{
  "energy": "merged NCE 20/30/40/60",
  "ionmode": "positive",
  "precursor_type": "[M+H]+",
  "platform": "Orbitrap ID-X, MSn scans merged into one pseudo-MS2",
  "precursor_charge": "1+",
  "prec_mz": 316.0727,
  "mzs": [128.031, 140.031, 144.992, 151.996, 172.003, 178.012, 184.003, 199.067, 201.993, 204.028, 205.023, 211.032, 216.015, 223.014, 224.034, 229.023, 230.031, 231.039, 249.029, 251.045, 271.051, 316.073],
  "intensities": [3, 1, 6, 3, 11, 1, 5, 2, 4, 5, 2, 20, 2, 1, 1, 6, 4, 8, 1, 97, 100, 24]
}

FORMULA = C13H12F3N3OS
FRAGMENTS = 271.051 C12H10F3N2S+; 251.045 C12H9F2N2S+; 231.039 C12H8FN2S+; 229.023 C12H6FN2S+; 211.032 C12H7N2S+
SMILES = C1CCN(c2nc3c(C(F)(F)F)cccc3s2)C1C(N)=O
